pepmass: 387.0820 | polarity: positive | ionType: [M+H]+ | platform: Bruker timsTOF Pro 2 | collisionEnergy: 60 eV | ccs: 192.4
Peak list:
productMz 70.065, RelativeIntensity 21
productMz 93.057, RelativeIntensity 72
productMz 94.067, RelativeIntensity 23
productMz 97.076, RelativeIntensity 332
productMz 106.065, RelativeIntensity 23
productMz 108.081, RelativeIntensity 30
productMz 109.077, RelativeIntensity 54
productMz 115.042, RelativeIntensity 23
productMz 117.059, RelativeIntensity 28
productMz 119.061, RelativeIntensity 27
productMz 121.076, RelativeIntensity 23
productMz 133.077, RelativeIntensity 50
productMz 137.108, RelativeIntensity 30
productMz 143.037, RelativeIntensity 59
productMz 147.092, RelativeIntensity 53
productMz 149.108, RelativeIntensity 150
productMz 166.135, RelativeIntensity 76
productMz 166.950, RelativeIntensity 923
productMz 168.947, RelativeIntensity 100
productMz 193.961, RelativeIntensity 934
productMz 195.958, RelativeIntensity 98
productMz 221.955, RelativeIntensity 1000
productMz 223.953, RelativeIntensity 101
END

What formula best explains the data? C18H19BrN4O. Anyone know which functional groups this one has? amide; benzene ring; indole; pyrrolidine; pyrazole; aryl bromide. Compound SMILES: Cc1nn(C)cc1C1CCCN1C(=O)c1cc2c(Br)cccc2[nH]1.
